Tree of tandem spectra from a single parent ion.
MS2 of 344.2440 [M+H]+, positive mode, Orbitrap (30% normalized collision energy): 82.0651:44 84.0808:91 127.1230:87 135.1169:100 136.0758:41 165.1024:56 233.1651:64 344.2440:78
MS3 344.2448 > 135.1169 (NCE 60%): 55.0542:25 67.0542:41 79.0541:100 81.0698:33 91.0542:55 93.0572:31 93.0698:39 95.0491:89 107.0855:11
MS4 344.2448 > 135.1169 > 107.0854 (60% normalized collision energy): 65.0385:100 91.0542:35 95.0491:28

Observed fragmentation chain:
C19H30N5O+ -(C9H15N5O)-> C10H15+ -(C2H4)-> C8H11+
Q: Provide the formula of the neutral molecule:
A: C19H29N5O
Q: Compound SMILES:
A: c1(C)c(C(=O)NC23CC4CC(CC(C4)C2)C3)nnn1C1CCNCC1
